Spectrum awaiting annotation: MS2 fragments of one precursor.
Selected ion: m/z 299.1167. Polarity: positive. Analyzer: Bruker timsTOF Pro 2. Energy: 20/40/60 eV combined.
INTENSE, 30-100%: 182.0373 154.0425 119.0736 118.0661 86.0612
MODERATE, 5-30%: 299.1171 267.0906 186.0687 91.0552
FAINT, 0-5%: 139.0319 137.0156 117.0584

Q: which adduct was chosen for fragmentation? [M+H]+
Which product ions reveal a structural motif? 91.0552 = benzyl/tropylium
State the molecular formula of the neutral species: C14H19ClN2O3
Suggested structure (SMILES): COC(CNC(=O)C1COCCN1)c1ccccc1Cl
Identity: N-[2-(2-chlorophenyl)-2-methoxyethyl]morpholine-3-carboxamide
